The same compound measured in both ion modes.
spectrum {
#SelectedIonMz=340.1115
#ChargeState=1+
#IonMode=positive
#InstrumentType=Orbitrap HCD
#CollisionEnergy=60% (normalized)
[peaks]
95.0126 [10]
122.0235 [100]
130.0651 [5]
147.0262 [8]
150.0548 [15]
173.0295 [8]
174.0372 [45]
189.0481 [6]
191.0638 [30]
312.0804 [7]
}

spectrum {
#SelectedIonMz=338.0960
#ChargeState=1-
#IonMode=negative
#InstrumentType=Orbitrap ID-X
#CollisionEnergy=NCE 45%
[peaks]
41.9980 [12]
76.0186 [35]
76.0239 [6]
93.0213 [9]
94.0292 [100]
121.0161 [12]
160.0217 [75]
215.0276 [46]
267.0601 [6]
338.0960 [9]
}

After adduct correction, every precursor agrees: 339.1042 from 340.1115 as [M+H]+, 339.1033 from 338.0960 as [M-H]-.
1. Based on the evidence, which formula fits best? C18H17N3O2S
2. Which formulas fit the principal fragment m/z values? from the [M+H]+ precursor, 191.0638 C10H11N2S+, 174.0372 C10H8NS+, 173.0295 C10H7NS+, 150.0548 C8H8NO2+, 122.0235 C6H4NO2+
3. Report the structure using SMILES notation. CCOc1ccc(C(=O)NCc2cncc(-c3cccs3)c2)cn1
